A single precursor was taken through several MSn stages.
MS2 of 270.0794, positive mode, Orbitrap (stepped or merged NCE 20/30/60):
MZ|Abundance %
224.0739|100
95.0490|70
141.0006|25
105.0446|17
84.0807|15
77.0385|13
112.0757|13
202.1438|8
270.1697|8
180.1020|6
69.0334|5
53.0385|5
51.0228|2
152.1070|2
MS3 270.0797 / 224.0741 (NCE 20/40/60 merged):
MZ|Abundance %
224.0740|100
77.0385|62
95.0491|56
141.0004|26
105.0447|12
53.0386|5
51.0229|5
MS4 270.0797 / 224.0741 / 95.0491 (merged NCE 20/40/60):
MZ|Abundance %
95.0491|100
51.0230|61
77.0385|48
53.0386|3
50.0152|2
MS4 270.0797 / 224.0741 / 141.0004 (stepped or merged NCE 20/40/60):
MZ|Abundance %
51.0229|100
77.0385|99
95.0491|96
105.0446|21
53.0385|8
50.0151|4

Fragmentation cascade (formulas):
C12H16NO4S+, minus CH2O2 gives C11H14NO2S+, minus C5H7NOS gives C6H7O+
C12H16NO4S+, minus CH2O2 gives C11H14NO2S+, minus C5H9N gives C6H5O2S+
adduct: [M+H]+
formula: C12H15NO4S
smiles: C1CCN(S(=O)(=O)c2ccccc2)C(C(=O)O)C1
